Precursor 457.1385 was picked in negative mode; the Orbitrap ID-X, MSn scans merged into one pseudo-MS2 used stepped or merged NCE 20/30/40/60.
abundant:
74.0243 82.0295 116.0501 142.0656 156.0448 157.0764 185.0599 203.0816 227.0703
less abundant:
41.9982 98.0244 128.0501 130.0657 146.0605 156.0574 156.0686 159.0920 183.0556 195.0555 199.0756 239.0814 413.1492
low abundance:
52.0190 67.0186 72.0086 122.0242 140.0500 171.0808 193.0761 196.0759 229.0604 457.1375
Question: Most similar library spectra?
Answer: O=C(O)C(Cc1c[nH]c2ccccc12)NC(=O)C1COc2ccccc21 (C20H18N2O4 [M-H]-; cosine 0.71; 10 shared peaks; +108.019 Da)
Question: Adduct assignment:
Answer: [M-H]-
Question: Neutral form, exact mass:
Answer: 458.1478
Question: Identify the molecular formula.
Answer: C26H22N2O6
Question: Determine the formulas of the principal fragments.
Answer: 227.0703 C14H11O3-; 185.0599 C12H9O2-; 116.0501 C8H6N-
Question: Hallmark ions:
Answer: 74.0243 = glycinate
Question: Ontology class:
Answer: Phenylpropanoids and polyketides > Coumarins and derivatives > Furanocoumarins
Question: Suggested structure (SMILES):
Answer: Cc1coc2cc3oc(=O)c(CC(=O)NC(Cc4c[nH]c5ccccc45)C(=O)O)c(C)c3cc12
Question: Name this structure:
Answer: EiM07-29544
